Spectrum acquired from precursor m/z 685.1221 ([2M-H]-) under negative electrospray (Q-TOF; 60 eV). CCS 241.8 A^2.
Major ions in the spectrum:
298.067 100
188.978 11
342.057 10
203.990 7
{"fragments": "342.057 C15H17ClNO4S-, 203.990 C7H7ClNO2S-, 188.978 C7H6ClO2S-", "formula": "C15H18ClNO4S", "rdbe": "7", "smiles": "S(=O)(=O)(c1ccc(Cl)c(C)c1)N1CC(C(=O)O)C(C2CC2)C1"}
